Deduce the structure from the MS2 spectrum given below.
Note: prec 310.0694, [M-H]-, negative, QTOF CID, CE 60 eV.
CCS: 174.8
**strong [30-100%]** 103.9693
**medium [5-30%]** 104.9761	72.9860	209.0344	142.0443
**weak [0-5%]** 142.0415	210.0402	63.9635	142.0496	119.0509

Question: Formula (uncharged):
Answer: C13H17N3O2S2
Question: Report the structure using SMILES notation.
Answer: CC(C)c1nnc(NS(=O)(=O)CCc2ccccc2)s1
Question: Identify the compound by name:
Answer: 2-phenyl-N-[5-(propan-2-yl)-1,3,4-thiadiazol-2-yl]ethane-1-sulfonamide
